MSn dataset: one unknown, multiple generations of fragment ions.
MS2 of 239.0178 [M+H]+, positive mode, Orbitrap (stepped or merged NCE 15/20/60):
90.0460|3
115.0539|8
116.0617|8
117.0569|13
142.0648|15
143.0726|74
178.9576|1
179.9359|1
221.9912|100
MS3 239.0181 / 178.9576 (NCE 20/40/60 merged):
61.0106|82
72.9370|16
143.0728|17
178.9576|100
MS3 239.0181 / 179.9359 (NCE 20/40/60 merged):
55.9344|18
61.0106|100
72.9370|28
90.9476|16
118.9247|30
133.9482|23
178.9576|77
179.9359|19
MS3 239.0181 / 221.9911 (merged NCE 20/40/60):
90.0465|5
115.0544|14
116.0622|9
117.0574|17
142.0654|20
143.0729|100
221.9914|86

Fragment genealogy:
C10H12BrN2+, minus H3N gives C10H9BrN+
Deduce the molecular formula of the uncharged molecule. C10H11BrN2. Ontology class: Organoheterocyclic compounds / Indoles and derivatives. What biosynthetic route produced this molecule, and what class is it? Alkaloids / Tryptophan alkaloids / Simple indole alkaloids. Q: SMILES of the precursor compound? c1cc2c(CCN)c[nH]c2cc1Br. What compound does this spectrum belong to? 2-(6-bromo-1H-indol-3-yl)ethanamine.
